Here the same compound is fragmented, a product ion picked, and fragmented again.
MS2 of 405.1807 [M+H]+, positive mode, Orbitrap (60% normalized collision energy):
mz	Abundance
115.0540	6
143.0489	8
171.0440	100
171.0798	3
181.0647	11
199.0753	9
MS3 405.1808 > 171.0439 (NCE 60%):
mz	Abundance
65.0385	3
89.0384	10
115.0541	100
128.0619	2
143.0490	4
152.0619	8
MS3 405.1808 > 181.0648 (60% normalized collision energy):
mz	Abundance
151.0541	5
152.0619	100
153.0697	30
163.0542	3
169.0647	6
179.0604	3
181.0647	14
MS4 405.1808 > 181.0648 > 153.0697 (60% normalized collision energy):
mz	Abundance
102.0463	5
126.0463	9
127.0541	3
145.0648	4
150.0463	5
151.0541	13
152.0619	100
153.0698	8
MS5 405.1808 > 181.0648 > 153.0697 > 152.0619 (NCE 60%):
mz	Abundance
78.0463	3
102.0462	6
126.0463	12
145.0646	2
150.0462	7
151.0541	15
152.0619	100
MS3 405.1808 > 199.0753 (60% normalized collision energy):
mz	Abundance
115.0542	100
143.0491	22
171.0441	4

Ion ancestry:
C24H25N2O4+ -(C13H18N2O2)-> C11H7O2+
C24H25N2O4+ -(C11H16N2O3)-> C13H9O+ -(CO)-> C12H9+ -(H)-> C12H8+
C24H25N2O4+ -(C11H14N2O2)-> C13H11O2+
Formula: C24H24N2O4. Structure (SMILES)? CCOc1ccc2ccccc2c1C(=O)Nc1ccc(N2CCCC2=O)c(OC)c1.
